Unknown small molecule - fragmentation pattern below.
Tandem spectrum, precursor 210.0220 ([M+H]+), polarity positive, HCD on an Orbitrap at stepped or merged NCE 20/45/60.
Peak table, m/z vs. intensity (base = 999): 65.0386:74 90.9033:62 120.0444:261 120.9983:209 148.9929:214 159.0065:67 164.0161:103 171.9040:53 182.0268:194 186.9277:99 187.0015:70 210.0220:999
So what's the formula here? C9H7NO3S. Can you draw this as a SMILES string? c1(C(=O)O)nsc2cc(OC)ccc12.
